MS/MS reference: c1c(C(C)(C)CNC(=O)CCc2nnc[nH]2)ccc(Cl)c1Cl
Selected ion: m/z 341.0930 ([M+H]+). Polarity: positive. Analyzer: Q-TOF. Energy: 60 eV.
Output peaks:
"m/z","int %","annotation"
"158.977","29",""
"124.051","13","C5H6N3O+"
"123.000","4",""
"96.056","100","C4H6N3+"
Ion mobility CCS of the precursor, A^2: 171.1
